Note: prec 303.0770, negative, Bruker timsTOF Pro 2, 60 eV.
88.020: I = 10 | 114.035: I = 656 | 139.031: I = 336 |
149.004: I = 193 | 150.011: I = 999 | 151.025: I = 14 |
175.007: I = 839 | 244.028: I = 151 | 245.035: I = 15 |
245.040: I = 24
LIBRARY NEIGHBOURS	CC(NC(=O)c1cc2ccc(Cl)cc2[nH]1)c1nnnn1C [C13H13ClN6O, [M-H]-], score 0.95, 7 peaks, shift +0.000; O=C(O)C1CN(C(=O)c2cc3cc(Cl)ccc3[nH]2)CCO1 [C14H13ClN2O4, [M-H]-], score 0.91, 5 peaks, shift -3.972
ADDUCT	[M-H]-
CANDIDATE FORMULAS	C9H22FN2O2PS2 (-0.5 ppm), C13H13ClN6O (+1.1 ppm), C9H18ClFN2O6 (+1.8 ppm), C13H21ClN2S2 (+2.7 ppm), C10H21FO5S2 (+9.3 ppm); 62 CHNOPSFCl formulas within 10 ppm
FORMULA	C13H13ClN6O
PRECURSOR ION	C13H12ClN6O-
FRAGMENTS	175.007 C9H4ClN2-; 150.011 C8H5ClN-; 114.035 C8H4N-
SMILES	CC(NC(=O)c1cc2cc(Cl)ccc2[nH]1)c1nnnn1C
